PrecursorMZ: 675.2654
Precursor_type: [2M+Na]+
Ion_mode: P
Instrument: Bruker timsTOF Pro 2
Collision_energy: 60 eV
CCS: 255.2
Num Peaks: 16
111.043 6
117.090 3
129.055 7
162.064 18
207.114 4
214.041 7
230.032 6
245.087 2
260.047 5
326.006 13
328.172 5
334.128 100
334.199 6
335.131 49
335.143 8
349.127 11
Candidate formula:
C17H18N4O3
Top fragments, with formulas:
349.127 C17H18N4NaO3+, 162.064 C6H9N3NaO+
Output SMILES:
CCOc1ccc2cc(C(=O)NCc3nc(C4CC4)no3)[nH]c2c1
What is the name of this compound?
N-[(3-cyclopropyl-1,2,4-oxadiazol-5-yl)methyl]-6-ethoxy-1H-indole-2-carboxamide
